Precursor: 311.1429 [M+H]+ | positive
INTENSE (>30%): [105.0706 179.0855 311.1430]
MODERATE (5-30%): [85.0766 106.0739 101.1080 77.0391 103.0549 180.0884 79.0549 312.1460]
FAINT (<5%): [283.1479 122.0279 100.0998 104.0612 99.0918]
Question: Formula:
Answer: C15H22N2O3S
Question: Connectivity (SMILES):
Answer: Cc1cccc(CC(=O)N2CCN(S(C)(=O)=O)C(C)C2)c1
Question: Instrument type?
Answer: Bruker timsTOF Pro 2
Question: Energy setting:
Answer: 20/40/60 eV combined
Question: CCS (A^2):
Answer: 166.6
